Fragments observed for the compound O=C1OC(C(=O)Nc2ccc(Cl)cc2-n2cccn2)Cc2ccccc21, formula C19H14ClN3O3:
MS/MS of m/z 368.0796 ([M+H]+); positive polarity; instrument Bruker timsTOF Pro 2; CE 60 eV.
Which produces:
77.039 28 C6H5+
91.055 100 C7H7+
103.055 87 C8H7+
119.050 54 C8H7O+
131.050 62 C9H7O+
157.064 24
192.033 67 C9H7ClN3+
